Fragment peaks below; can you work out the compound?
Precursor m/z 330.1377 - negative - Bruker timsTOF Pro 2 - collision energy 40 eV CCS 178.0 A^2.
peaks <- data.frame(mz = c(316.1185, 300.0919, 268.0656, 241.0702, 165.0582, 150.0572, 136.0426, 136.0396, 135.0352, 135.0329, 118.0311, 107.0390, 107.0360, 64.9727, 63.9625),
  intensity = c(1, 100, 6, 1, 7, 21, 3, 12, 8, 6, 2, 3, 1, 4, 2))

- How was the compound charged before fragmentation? [M-H]-
- Which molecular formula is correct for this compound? C15H25NO5S
- What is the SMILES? COc1cc(C)c(NS(=O)(=O)CC(OC)C(C)C)cc1OC
